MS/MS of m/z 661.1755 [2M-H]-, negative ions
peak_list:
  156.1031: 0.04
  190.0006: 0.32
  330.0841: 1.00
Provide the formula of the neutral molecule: C14H21NO4S2. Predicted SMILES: Cc1cc(S(=O)(=O)NCC2CCC(C(=O)O)CC2)sc1C. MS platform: Bruker timsTOF Pro 2. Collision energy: 20/40/60 eV combined. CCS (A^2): 245.5.
